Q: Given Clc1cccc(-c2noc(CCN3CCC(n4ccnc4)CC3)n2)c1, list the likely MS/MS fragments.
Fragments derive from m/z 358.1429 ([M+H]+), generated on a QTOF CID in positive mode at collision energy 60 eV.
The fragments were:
74.0161=0.021
75.0239=0.061
96.0815=0.172
111.0002=1.000
138.0110=0.071
139.0064=0.073
151.0067=0.051
165.0220=0.883
179.0012=0.382
CCS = 180.2
